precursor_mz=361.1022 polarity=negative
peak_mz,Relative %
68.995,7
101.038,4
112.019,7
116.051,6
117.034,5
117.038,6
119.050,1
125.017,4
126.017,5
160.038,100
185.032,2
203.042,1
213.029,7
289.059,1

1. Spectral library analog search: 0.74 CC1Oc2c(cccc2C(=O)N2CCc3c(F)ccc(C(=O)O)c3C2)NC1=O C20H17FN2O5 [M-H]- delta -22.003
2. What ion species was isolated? [M-H]-
3. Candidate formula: C16H13F3N6O
4. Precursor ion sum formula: C16H12F3N6O-
5. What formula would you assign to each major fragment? 213.029 C9H4F3N2O-; 160.038 C7H5F3N-; 116.051 C8H6N-; 112.019 C8H2N-; 68.995 CF3-
6. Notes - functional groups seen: amide, benzene ring, pyridine, trifluoromethyl
7. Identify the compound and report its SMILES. Cc1nc(C(F)(F)F)ccc1C(=O)NC(c1ccccc1)c1nnn[nH]1
8. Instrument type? Bruker timsTOF Pro 2
9. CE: 60 eV
10. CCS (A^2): 186.0
